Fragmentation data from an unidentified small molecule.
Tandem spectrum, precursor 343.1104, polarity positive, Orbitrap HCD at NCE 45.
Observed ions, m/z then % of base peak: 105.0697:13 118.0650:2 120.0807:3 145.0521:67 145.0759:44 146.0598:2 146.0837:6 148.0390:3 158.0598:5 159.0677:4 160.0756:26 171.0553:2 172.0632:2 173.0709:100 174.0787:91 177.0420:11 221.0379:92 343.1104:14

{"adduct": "[M+H]+", "precursor_ion": "C18H19N2O3S+", "fragments": "221.0379 C10H9N2O2S+; 174.0787 C10H10N2O+; 173.0709 C10H9N2O+; 160.0756 C10H10NO+; 146.0837 C9H10N2+; 145.0759 C9H9N2+; 145.0521 C9H7NO+; 105.0697 C8H9+", "formula": "C18H18N2O3S", "rdbe": "11", "smiles": "Cc1cccc(CS(=O)(=O)NCc2ccc(-c3ccco3)nc2)c1"}
